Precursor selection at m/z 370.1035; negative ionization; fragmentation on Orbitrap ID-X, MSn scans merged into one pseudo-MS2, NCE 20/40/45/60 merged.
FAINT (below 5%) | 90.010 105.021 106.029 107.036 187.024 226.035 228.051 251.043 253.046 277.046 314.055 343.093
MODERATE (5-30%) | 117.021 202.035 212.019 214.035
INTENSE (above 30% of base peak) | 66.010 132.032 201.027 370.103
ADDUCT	[M-H]-
FORMULA	C17H12F3N7
FRAGMENTS	343.093 C16H10F3N6-, 214.035 C7H3F3N5-, 212.019 C7HF3N5-, 202.035 C6H3F3N5-, 132.032 C5H2N5-, 117.021 C5HN4-
SMILES	FC(F)(F)c1nc(N2Cc3cnn(-c4ccccc4)c3C2)c2[nH]cnc2n1
